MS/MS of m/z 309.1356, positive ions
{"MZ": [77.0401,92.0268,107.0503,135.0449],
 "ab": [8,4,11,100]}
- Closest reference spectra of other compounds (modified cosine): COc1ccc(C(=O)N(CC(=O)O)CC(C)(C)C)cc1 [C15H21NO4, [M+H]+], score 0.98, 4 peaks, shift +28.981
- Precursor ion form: [M+H]+
- Formula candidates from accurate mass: C14H17FN4O3 (-0.5 ppm), C17H16N4O2 (+3.2 ppm), C14H20ClF3N2 (+5.2 ppm); 36 CHNOPSFCl formulas within 10 ppm
- Give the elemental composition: C17H16N4O2
- Major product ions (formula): 135.0449 C8H7O2+, 107.0503 C7H7O+, 77.0401 C6H5+
- Write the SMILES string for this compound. COc1ccc(C(=O)Nc2ccccc2-c2nncn2C)cc1
- MS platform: Bruker timsTOF Pro 2
- Energy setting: 40 eV
- Collision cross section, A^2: 173.9
